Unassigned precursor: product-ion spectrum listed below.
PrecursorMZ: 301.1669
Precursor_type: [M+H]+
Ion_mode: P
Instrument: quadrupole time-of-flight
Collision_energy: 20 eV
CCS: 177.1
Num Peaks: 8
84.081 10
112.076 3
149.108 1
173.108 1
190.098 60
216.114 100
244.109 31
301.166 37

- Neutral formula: C16H20N4O2
- Structure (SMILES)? Cc1ccc(C)c(-n2cnc(=O)n2C(C)C(=O)NC2CC2)c1
